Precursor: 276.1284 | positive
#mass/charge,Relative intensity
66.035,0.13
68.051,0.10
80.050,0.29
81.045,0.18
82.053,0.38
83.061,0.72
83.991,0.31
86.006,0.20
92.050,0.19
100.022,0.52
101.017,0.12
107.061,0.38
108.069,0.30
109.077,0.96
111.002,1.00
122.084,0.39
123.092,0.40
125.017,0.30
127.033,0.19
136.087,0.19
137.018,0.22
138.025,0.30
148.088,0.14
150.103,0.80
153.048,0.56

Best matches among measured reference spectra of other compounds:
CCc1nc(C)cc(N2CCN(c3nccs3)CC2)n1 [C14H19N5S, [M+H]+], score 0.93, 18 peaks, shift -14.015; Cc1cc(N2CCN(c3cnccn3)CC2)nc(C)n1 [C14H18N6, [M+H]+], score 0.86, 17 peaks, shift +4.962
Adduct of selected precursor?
[M+H]+
Determine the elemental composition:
C13H17N5S
MS2 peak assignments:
153.048 C7H9N2S+, 150.103 C8H12N3+, 111.002 C4H3N2S+, 109.077 C6H9N2+, 107.061 C6H7N2+, 83.991 C3H2NS+, 83.061 C4H7N2+, 82.053 C4H6N2+
Functional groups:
piperazine, thiazole, pyrimidine
Best-matching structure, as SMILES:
Cc1cc(N2CCN(c3nccs3)CC2)nc(C)n1
Instrument:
Bruker timsTOF Pro 2
Energy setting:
60 eV
CCS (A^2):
166.8
